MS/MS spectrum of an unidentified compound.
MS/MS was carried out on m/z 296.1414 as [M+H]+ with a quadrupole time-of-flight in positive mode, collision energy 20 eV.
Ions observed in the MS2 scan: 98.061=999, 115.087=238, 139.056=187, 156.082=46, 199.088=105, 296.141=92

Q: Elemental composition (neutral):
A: C14H18FN3O3
Q: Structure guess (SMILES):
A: COc1cc(F)cc(CNC(=O)NC2CC(=O)N(C)C2)c1
Q: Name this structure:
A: 1-[(3-fluoro-5-methoxyphenyl)methyl]-3-(1-methyl-5-oxopyrrolidin-3-yl)urea
